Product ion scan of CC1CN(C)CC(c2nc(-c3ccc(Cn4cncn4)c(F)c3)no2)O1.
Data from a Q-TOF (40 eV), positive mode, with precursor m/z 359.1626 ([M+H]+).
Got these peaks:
strong (>30%): 84.0810 86.0968 114.0921
medium (5-30%): 70.0655 96.0817 100.0764 149.0516 203.0653
